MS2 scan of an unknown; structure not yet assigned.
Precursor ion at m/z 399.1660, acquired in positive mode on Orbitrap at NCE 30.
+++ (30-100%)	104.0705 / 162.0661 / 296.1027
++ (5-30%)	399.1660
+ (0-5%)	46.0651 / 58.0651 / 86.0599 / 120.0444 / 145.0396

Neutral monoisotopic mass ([M+H]+): 399.1660 - 1.0073 = 398.1587 Da
Candidates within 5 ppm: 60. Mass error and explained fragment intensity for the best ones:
C20H22N4O5 -0.7 ppm, 100%
C15H23ClN8O3 +1.4 ppm, 100%
C14H23N8O4P +1.8 ppm, 100%
C13H22N10O3S -2.5 ppm, 100%
Coverage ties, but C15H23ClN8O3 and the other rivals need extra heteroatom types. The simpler C20H22N4O5 is right (-0.7 ppm; RDBE 12).
Working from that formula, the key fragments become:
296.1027 C16H14N3O3+, loss of C4H9NO2
162.0661 C8H8N3O+, loss of C12H15NO4
104.0705 C4H10NO2+, loss of C16H13N3O3
86.0599 C4H8NO+, loss of C16H15N3O4
Substructure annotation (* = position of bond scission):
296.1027 *C(=O)Cc1ccc(OC(=O)c2ccc(N=C(N)N)cc2)cc1
162.0661 *C(=O)c1ccc(N=C(N)N)cc1
104.0705 *OCC(=O)N(C)C
86.0599 *CC(=O)N(C)C
Class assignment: Phenylpropanoids and polyketides / Depsides and depsidones
What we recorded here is Camostat Mesilate, with formula C20H22N4O5 and SMILES CN(C)C(=O)COC(=O)Cc1ccc(OC(=O)c2ccc(N=C(N)N)cc2)cc1.
